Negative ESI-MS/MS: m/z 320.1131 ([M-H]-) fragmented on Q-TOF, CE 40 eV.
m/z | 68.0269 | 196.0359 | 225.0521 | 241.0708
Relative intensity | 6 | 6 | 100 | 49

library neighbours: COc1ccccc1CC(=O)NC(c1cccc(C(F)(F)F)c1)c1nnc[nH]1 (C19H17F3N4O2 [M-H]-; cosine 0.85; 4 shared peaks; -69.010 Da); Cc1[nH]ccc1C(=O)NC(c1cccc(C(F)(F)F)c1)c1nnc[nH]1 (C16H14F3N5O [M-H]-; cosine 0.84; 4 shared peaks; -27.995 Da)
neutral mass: 321.1201
candidate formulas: C11H20ClN5O4 (0.0 ppm), C15H14F3N5 (+0.8 ppm), C17H20FNO2S (+1.6 ppm), C9H16FN7O5 (+2.1 ppm), C20H19NOS (+5.1 ppm); 48 CHNOPSFCl formulas within 10 ppm
formula: C15H14F3N5
precursor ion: C15H13F3N5-
fragments: 241.0708 C10H8F3N4-, 68.0269 C2H2N3-
smiles: c1[nH]ccc1CNC(c1cccc(C(F)(F)F)c1)c1nnc[nH]1
